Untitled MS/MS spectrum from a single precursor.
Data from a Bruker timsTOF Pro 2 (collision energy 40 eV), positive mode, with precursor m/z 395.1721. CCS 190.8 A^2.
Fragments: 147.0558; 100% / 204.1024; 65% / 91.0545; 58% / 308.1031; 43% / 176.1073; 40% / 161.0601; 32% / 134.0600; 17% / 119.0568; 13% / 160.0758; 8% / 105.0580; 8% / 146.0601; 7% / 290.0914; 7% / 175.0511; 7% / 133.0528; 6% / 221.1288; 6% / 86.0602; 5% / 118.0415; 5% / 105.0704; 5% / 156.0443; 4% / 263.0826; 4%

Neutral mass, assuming [M+H]+: 395.1721 - 1.0073 = 394.1648 Da.
10 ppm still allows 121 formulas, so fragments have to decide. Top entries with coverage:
C21H22N4O4 +1.8 ppm, 100%
C19H24F2N4OS +2.4 ppm, 93%
C19H27N2O5P -2.4 ppm, 99%
C20H27ClN2O4 -2.8 ppm, 97%
Fragment-based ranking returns C21H22N4O4; error = +1.8 ppm, RDBE = 13.
Assign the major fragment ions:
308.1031 C17H14N3O3+, loss of morpholine (C4H9NO)
204.1024 C12H14NO2+, loss of C9H9N3O2
176.1073 C11H14NO+, loss of C10H9N3O3
147.0558 C8H7N2O+, loss of C13H16N2O3
91.0545 C7H7+, loss of C14H16N4O4; benzyl/tropylium
Structural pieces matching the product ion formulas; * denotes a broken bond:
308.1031 *C(=O)c1ccc(CNC(=O)Cn2c(=O)[nH]c3ccccc32)cc1
204.1024 *Cc1ccc(C(=O)N2CCOCC2)cc1
147.0558 *Cn1c(=O)[nH]c2ccccc21
91.0545 *Cc1ccc(*)cc1
This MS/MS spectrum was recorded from O=C(Cn1c(=O)[nH]c2ccccc21)NCc1ccc(C(=O)N2CCOCC2)cc1, which has the formula C21H22N4O4.
